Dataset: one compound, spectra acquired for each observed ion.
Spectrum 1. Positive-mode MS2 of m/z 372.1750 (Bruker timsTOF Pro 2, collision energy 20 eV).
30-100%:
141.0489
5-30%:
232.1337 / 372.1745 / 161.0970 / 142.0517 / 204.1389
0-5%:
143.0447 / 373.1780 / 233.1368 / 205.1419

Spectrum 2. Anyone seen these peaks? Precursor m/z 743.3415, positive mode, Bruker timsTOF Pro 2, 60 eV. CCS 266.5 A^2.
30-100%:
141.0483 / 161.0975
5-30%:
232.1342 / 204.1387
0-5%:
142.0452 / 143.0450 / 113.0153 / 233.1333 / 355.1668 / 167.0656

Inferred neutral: 371.1677 from 372.1750 as [M+H]+; 371.1671 from 743.3415 as [2M+H]+
Based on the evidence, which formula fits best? C20H25N3O2S. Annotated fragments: from the [M+H]+ precursor, 232.1337 C14H18NO2+, 204.1389 C13H18NO+, 161.0970 C11H13O+, 141.0489 C6H9N2S+. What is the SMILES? n1c(C2CC2)csc1NC(=O)C(C)NC(=O)c1ccc(C(C)(C)C)cc1. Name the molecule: 2-[(4-tert-butylphenyl)formamido]-N-(4-cyclopropyl-1,3-thiazol-2-yl)propanamide.
